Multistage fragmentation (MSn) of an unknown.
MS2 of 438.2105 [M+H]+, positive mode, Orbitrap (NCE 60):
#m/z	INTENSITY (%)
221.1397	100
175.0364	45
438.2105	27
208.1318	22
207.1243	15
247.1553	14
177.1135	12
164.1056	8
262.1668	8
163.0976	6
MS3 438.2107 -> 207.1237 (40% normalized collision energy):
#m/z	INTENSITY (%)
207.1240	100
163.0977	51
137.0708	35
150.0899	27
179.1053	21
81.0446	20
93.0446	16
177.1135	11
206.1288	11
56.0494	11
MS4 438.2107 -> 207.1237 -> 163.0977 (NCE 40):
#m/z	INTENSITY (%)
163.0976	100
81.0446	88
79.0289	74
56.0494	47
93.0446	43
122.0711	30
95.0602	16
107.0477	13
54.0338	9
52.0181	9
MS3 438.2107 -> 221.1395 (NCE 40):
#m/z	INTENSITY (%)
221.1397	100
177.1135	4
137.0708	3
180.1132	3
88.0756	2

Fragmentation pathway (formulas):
C21H27F3N5O2+ -(C11H12F3NO)-> C10H15N4O+ -(C2H4O)-> C8H11N4+
C21H27F3N5O2+ -(C10H10F3NO)-> C11H17N4O+
Q: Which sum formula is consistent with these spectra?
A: C21H26F3N5O2
Q: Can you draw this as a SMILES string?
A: FC(F)(F)Oc1ccc(CN2CCN(c3cc(N4CCOCC4)nc(C)n3)CC2)cc1
